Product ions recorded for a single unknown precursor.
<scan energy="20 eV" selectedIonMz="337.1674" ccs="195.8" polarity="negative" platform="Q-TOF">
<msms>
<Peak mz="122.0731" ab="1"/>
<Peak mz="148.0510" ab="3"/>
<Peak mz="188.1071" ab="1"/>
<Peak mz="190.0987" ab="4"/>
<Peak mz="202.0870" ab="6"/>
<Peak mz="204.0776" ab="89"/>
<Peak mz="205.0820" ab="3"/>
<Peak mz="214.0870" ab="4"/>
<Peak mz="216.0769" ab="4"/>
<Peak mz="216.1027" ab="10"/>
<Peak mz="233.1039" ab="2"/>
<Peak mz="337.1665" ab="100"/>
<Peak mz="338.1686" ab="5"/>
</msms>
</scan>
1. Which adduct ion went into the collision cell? [M-H]-
2. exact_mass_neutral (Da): 338.1743
3. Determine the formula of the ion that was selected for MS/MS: C19H21N4O2-
4. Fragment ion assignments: 216.1027 C13H14NO2-, 204.0776 C10H10N3O2-, 202.0870 C12H12NO2-
5. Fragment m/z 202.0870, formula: C12H12NO2-
6. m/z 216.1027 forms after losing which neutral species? C6H7N3
7. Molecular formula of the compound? C19H22N4O2
8. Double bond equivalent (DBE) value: 11
9. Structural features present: amide, lactam, benzene ring, pyrimidine
10. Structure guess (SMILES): c1ccccc1C(C)N1CC(C(=O)NCc2ccnc(C)n2)CC1=O
